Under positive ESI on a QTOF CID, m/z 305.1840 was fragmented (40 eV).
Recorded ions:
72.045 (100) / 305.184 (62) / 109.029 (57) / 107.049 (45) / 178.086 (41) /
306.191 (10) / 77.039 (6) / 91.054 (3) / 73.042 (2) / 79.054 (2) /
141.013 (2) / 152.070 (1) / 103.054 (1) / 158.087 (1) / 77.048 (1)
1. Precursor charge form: [M+Na]+
2. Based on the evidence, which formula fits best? C15H26N2O3
3. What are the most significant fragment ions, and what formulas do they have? 109.029 C6H5O2+, 107.049 C7H7O+, 72.045 C3H6NO+
4. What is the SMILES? O1CCCC1CC(=O)NC(CC(N)=O)C1CCCCC1
5. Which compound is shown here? 3-cyclohexyl-3-[2-(oxolan-2-yl)acetamido]propanamide
